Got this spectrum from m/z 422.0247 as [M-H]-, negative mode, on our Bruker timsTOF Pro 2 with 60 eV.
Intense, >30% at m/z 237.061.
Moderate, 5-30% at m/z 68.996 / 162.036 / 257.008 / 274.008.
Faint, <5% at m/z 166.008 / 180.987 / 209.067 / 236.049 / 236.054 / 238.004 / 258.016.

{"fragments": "162.036 C9H5FNO-, 68.996 CF3-", "formula": "C17H14ClF4NO3S", "rdbe": "9", "smiles": "CC(NC(=O)c1cc(S(C)(=O)=O)ccc1Cl)(c1ccc(F)cc1)C(F)(F)F"}
